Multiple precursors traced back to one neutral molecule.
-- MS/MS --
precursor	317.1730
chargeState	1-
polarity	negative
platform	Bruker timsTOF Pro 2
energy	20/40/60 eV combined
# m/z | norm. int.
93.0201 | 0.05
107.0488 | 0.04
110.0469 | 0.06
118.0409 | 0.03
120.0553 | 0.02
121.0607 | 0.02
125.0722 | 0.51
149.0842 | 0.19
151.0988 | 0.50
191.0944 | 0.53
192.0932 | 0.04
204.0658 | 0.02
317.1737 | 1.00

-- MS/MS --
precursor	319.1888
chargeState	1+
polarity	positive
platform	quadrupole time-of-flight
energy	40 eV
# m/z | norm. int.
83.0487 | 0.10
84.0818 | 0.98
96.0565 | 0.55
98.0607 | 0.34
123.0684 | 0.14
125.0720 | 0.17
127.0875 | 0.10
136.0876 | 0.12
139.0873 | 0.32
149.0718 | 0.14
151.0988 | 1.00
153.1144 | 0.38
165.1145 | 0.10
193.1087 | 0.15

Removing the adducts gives 318.1803 from 317.1730 as [M-H]-; 318.1815 from 319.1888 as [M+H]+.
{"formula": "C15H22N6O2", "fragments": "from the [M+H]+ precursor, 153.1144 C7H13N4+; 151.0988 C7H11N4+; 98.0607 C5H8NO+; 96.0565 C4H6N3+; 84.0818 C5H10N+", "name": "1-[2-(1H-1,2,4-triazol-3-yl)piperidin-1-yl]-2-[(1,3,5-trimethyl-1H-pyrazol-4-yl)oxy]ethan-1-one", "smiles": "Cc1nn(C)c(C)c1OCC(=O)N1CCCCC1c1nc[nH]n1"}
